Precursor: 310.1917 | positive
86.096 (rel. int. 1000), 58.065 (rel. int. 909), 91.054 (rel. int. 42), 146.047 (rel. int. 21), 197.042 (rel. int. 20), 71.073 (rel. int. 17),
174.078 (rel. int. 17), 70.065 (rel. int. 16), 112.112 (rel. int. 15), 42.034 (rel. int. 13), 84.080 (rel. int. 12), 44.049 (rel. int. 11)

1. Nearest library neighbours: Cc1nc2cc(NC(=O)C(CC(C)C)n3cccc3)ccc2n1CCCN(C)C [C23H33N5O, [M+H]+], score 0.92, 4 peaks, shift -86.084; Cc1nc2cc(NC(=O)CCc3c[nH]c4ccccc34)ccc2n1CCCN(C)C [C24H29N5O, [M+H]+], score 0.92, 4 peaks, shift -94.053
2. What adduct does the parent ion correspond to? [M+H]+
3. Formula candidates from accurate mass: C19H23N3O (+1.0 ppm), C9H21F2N9O (+2.3 ppm), C16H24FN3O2 (-2.7 ppm), C11H27N5O3S (+3.1 ppm), C9H24FN9S (-4.9 ppm); 8 CHNOPSFCl formulas within 5 ppm
4. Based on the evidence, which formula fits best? C19H23N3O
5. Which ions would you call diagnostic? 91.054 = benzyl/tropylium; 58.065 = dimethyliminium
6. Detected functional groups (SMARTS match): tertiary amine; benzene ring; pyrazole
7. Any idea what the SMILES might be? CN(C)CCCOc1nn(Cc2ccccc2)c2ccccc12
8. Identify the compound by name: Benzydamine
9. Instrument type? Orbitrap ID-X
10. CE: 60% (normalized)
